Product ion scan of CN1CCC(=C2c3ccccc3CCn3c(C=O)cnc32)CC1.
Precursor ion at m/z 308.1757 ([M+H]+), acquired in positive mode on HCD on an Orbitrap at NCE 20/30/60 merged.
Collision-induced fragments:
peak_mz = 44.049, 235.087, 249.102, 250.110, 261.102, 265.133, 277.134, 308.176
Height = 18, 8, 14, 14, 18, 100, 69, 43
ion = C2H6N+, C15H11N2O+, C16H13N2O+, C16H14N2O+, C17H13N2O+, C17H17N2O+, C18H17N2O+, C19H22N3O+
